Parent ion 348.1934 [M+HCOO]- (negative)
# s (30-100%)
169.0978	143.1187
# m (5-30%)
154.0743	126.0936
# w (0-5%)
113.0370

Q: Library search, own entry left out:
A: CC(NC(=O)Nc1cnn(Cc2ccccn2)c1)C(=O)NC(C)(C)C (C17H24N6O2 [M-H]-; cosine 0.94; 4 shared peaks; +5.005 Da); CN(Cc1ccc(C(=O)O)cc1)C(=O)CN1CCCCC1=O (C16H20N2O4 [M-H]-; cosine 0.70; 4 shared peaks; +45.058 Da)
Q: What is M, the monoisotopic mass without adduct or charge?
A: 303.1947
Q: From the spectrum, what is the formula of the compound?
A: C17H25N3O2
Q: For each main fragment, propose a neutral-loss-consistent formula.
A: 169.0978 C8H13N2O2-; 154.0743 C7H10N2O2-; 143.1187 C7H15N2O-
Q: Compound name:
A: N-(butan-2-yl)-2-{[(2-phenylcyclopropyl)carbamoyl]amino}propanamide
Q: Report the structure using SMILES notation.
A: CCC(C)NC(=O)C(C)NC(=O)NC1CC1c1ccccc1
Q: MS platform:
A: Bruker timsTOF Pro 2
Q: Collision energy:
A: 40 eV
Q: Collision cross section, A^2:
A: 189.7
